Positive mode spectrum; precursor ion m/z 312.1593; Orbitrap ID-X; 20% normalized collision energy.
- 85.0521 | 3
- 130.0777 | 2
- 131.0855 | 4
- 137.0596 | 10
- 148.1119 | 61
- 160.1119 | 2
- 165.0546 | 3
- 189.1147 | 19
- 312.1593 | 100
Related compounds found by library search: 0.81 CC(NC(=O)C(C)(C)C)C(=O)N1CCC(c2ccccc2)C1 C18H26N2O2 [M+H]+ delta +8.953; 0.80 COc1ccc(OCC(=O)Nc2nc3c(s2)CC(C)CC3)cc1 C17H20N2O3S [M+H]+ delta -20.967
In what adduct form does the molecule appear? [M+H]+
Formula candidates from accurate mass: C19H21NO3 (-0.4 ppm), C10H23FN5O3P (-0.7 ppm), C11H23ClFN5O2 (-1.3 ppm), C12H21N7OS (-2.6 ppm); 16 CHNOPSFCl formulas within 5 ppm
Proposed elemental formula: C19H21NO3
MS2 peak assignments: 189.1147 C12H15NO+, 165.0546 C9H9O3+, 148.1119 C10H14N+, 137.0596 C8H9O2+, 131.0855 C10H11+
What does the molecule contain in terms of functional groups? amide; methoxy; benzene ring; pyrrolidine
Inferred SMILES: c1ccccc1C1CCN(C(=O)COc2ccc(OC)cc2)C1
